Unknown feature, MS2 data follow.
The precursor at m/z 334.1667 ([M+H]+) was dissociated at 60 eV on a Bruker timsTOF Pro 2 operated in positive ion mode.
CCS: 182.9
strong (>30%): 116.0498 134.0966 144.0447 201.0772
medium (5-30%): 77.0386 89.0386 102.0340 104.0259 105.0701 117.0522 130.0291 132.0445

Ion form [M+H]+; neutral M computed as 334.1667 - 1.0073 = 333.1594.
Considering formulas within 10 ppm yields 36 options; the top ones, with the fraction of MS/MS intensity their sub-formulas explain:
C19H19N5O +1.4 ppm, 97%
C16H20FN5O2 -2.0 ppm, 97%
C17H24N3O2P -3.6 ppm, 97%
C18H23NO5 +5.4 ppm, 97%
Explained-intensity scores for C19H19N5O and C18H23NO5 are indistinguishable; the molecular formula is C19H19N5O (+1.4 ppm, RDBE 13).
Working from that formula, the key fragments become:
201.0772 C10H9N4O+, loss of C9H11N
134.0966 C9H12N+, loss of C10H8N4O
116.0498 C8H6N+, loss of C11H14N4O
105.0701 C8H9+, loss of C11H11N5O
102.0340 C7H4N+, loss of C12H16N4O
89.0386 C7H5+, loss of C12H15N5O
77.0386 C6H5+, loss of C13H15N5O; phenyl
Fragmentation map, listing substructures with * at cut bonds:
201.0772 *c1nnc2n(C)c(=O)c3ccccc3n12
134.0966 *CNc1cccc(C)c1C
105.0701 *c1cccc(C)c1C
Answer: C19H19N5O, Cc1cccc(NCc2nnc3n(C)c(=O)c4ccccc4n23)c1C
